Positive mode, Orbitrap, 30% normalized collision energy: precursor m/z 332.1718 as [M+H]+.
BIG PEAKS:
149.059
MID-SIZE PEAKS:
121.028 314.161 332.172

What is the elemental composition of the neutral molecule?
C16H21N5O3
Formula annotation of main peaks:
314.161 C16H20N5O2+, 149.059 C9H9O2+, 121.028 C7H5O2+
Which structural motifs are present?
amide; methoxy; benzene ring
Give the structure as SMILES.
CCOc1ccc(C(=O)NCc2nc(OC)nc(N(C)C)n2)cc1
